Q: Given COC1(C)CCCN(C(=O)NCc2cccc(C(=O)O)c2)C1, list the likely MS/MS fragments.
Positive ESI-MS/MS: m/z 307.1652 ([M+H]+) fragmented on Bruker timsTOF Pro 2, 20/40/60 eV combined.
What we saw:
Abundant (>30%): 98.0970
Less abundant (5-30%): 275.1394 / 70.0657 / 156.1023 / 257.1290 / 135.0446
Low abundance (<5%): 96.0812 / 160.0398 / 307.1658
Collision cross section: 168.0
